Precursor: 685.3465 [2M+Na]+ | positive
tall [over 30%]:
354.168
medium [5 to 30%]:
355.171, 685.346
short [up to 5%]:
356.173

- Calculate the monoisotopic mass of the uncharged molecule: 331.1784
- Write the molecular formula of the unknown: C19H25NO4
- Peak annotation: 354.168 C19H25NNaO4+
- MS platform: Bruker timsTOF Pro 2
- Which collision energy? 20 eV
- CCS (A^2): 277.9
